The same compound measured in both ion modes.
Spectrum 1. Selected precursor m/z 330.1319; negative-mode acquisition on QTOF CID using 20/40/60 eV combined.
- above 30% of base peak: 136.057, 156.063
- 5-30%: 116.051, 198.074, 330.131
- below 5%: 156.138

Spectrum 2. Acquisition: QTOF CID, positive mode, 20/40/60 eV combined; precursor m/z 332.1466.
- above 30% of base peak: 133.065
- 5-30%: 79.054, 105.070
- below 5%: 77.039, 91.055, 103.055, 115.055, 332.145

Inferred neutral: 331.1392 from 330.1319 as [M-H]-; 331.1393 from 332.1466 as [M+H]+
- So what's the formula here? C19H19F2NO2
- Formula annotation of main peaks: from the [M+H]+ precursor, 133.065 C9H9O+, 115.055 C9H7+, 105.070 C8H9+, 103.055 C8H7+, 79.054 C6H7+
- Proposed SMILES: CC(F)(F)c1cccc(NC(=O)CC2OCCc3ccccc32)c1
